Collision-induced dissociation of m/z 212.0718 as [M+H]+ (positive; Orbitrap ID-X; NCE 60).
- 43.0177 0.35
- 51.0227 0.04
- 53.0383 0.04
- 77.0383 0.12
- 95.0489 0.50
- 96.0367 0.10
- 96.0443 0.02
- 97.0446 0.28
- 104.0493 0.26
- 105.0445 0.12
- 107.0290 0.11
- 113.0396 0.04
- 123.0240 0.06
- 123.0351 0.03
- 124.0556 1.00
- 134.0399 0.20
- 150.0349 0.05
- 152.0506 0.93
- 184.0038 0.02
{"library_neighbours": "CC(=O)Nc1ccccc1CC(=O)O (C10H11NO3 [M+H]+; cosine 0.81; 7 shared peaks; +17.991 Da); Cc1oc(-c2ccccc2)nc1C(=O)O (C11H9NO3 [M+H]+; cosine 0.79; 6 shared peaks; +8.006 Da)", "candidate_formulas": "C10H10FNO3 (+0.2 ppm), C7H15Cl2N3 (+1.0 ppm), C8H12F3NS (+1.3 ppm), C6H9N7S (+2.4 ppm), C5H11ClFN5O (+4.3 ppm)", "formula": "C10H10FNO3", "fragments": "152.0506 C8H7FNO+; 124.0556 C7H7FN+; 95.0489 C6H7O+", "diagnostic_ions": "77.0383 = phenyl", "name": "3-fluoro-2-(N-methylacetamido)benzoic acid", "smiles": "CC(=O)N(C)c1c(F)cccc1C(=O)O"}
